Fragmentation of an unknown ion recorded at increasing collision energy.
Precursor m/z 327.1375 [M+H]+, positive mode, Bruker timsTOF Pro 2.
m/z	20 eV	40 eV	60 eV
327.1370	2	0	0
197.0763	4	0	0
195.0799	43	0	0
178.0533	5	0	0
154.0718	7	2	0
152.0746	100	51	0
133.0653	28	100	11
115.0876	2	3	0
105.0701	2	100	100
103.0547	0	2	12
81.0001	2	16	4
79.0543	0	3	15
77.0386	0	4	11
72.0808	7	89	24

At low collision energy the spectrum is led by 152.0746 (C5H14NO2S+); at high energy, 105.0701 (C8H9+) takes over.
FORMULA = C15H22N2O4S
NAME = 3-(2-methanesulfonyl-2-methylpropyl)-1-(5-methyl-2,3-dihydro-1-benzofuran-3-yl)urea
SMILES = c12cc(C)ccc1OCC2NC(=O)NCC(C)(C)S(C)(=O)=O
